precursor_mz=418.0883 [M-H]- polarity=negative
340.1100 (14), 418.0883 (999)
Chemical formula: C19H18FN3O5S. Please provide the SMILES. Cc1ccc2c(c1)C(=O)N(C(C)C(=O)Nc1ccc(F)c(NS(C)(=O)=O)c1)C2=O. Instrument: Orbitrap ID-X. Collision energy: 20% (normalized).
